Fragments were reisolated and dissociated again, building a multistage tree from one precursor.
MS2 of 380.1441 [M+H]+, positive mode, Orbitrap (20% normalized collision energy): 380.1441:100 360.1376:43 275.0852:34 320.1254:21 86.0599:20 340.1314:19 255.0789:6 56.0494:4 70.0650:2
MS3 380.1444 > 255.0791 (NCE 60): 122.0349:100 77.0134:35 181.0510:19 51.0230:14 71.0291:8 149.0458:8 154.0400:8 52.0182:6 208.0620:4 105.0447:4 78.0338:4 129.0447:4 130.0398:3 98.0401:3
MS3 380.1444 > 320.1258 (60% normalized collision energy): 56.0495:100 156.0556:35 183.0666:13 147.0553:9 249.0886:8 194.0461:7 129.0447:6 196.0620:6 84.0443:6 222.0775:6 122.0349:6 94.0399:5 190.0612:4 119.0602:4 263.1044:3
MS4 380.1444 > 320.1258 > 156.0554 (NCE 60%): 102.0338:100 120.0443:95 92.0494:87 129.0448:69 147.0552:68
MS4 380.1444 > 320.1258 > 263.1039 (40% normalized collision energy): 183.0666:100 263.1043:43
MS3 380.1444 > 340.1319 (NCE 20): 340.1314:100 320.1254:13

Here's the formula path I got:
C16H17F3N7O+ -(C4H9F2NO)-> C12H8FN6+
C16H17F3N7O+ -(F3H3)-> C16H14N7O+ -(C2H3NO)-> C14H11N6+
C16H17F3N7O+ -(F2H2)-> C16H15FN7O+
Write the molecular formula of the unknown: C16H16F3N7O. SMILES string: N#Cc1cnc(Nc2cc(NCC3CNCCO3)c(C(F)(F)F)cn2)cn1.
